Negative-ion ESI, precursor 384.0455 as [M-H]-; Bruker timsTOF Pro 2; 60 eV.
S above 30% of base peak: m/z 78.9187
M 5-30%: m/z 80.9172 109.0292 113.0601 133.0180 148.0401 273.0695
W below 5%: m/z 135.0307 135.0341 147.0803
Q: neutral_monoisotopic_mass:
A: 385.0525
Q: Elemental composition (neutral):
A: C16H20BrNO5
Q: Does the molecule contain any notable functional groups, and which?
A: carboxylic acid, amide, methoxy, benzene ring, aryl bromide
Q: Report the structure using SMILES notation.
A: COc1cc(Br)c(CNC(=O)C2(C(=O)O)CC2(C)C)cc1OC
